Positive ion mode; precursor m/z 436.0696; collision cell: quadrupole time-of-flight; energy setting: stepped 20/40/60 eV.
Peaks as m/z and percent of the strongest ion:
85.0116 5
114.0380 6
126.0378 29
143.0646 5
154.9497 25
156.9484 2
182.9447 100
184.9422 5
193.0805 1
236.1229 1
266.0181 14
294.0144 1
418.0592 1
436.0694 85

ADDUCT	[M+H]+
FORMULA	C19H22BrN3O2S
SMILES	Cc1nc(CCNC(=O)C2CCN(C(=O)c3ccc(Br)cc3)CC2)cs1
